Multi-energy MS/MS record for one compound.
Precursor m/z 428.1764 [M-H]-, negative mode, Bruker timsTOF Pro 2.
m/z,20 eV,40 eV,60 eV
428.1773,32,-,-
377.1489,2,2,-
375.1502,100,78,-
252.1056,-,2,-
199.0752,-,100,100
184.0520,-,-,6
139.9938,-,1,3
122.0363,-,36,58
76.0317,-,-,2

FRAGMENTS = 375.1502 C18H23N4O3S-, 122.0363 C5H4N3O-
FORMULA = C21H27N5O3S
SMILES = Cc1cc(NC(=O)c2ccc(S(=O)(=O)N(C)C3CCCCC3)cc2)n(CCC#N)n1
